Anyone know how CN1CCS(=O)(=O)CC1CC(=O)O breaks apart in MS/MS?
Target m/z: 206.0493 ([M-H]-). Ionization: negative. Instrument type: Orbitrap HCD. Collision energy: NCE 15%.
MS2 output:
# TALL (above 30% of base peak)
162.0592 [C6H12NO2S-] 119.0169 [C4H7O2S-]
# MEDIUM (5-30%)
206.0491 [C7H12NO4S-] 131.0168 [C5H7O2S-] 63.9620 [O2S-]
